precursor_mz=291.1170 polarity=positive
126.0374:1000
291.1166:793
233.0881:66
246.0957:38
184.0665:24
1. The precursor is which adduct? [M+H]+
2. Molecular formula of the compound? C15H18N2O2S
3. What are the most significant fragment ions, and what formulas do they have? 126.0374 C6H8NS+
4. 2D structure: c1(CC)nc(CNC(=O)COc2ccc(C)cc2)cs1
5. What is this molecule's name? N-[(2-ethyl-1,3-thiazol-4-yl)methyl]-2-(4-methylphenoxy)acetamide
6. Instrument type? Bruker timsTOF Pro 2
7. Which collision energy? 20 eV
8. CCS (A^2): 172.2
